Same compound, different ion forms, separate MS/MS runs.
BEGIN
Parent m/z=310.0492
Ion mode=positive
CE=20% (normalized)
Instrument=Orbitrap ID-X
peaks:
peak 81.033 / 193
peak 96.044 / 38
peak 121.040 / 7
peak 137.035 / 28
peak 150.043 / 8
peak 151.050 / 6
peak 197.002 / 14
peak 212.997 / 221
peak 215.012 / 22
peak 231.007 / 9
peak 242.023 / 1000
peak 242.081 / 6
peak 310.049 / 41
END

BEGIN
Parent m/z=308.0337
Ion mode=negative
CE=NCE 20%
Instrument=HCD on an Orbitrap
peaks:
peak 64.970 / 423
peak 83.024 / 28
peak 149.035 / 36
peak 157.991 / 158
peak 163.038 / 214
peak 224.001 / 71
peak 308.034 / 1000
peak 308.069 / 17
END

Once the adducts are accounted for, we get 309.0419 from 310.0492 as [M+H]+; 309.0410 from 308.0337 as [M-H]-.
formula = C12H11N3O5S
fragments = from the [M-H]- precursor, 224.001 C9H6NO4S-; 157.991 C5H4NO3S-; 149.035 C7H5N2O2-; 64.970 HO2S-
smiles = N(Cc1ccco1)S(=O)(=O)c1ccc(-c2nnc(C)o2)o1
name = N-[(FURAN-2-YL)METHYL]-5-(5-METHYL-1,3,4-OXADIAZOL-2-YL)FURAN-2-SULFONAMIDE
